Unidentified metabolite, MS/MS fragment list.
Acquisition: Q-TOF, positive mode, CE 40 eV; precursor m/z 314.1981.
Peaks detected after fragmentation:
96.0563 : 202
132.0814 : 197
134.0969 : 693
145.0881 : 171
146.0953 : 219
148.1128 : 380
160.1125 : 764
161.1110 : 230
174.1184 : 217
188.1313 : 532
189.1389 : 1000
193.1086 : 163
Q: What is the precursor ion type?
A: [M+H]+
Q: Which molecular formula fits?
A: C17H23N5O
Q: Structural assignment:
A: c1cc(C)cc(N2CCN(C(=O)C(C)n3cncn3)CC2)c1C
